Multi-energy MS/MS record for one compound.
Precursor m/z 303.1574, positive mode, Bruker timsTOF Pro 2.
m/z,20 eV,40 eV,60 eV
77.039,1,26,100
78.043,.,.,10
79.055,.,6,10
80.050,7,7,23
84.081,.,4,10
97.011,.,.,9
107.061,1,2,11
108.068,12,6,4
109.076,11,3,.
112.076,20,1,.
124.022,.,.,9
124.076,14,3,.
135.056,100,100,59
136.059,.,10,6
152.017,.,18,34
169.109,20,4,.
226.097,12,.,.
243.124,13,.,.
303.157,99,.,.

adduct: [M+H]+
formula: C14H18N6O2
smiles: COC1CN(C(=O)c2cc(C3CC3)[nH]n2)CC1c1c[nH]nn1
